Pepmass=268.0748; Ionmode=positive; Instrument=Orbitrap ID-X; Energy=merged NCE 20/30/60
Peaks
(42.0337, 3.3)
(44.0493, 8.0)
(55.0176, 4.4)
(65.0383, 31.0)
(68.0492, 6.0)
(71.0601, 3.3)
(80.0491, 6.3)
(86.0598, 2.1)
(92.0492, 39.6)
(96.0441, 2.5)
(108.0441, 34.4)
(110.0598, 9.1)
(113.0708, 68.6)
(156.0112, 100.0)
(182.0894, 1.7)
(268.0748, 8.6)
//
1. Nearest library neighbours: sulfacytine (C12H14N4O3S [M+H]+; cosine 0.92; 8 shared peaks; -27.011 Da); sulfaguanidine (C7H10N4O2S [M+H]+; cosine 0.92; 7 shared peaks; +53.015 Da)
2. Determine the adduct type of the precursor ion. [M+H]+
3. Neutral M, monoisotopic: 267.0678
4. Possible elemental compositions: C9H15F2N3S2 (-0.1 ppm), C11H13N3O3S (-0.9 ppm), C11H10F5NO (-2.7 ppm), C6H13F4N3O2S (+4.0 ppm); 14 CHNOPSFCl formulas within 5 ppm
5. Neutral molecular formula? C11H13N3O3S
6. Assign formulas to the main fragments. 156.0112 C6H6NO2S+, 113.0708 C5H9N2O+, 92.0492 C6H6N+, 80.0491 C5H6N+, 68.0492 C4H6N+
7. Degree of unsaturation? 7
8. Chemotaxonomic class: Benzene and substituted derivatives / Benzenesulfonamides
9. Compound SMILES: Cc1noc(NS(=O)(=O)c2ccc(N)cc2)c1C
10. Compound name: sulfisoxazole
